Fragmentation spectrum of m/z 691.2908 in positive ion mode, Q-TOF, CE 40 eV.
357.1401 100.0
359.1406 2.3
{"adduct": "[2M+Na]+", "neutral_mass": "334.1504", "formula": "C15H21F3N2O3"}
